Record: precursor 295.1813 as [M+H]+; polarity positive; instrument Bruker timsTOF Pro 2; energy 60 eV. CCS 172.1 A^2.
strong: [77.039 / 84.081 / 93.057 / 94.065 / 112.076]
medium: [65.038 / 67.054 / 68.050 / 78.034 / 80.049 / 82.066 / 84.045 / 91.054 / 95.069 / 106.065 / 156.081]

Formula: C19H22N2O
Smiles: C1CC(C(=O)Nc2ccccc2Cc2ccccc2)CCN1
